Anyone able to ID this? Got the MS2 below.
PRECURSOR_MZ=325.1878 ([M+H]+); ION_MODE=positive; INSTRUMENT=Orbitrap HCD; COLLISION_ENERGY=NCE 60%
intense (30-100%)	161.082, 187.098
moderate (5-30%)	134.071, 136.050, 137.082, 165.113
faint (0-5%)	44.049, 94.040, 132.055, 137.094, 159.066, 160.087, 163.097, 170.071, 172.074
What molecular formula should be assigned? C16H20N8. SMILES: CCNc1nccc(N2CCN(c3nccn4nccc34)CC2)n1.
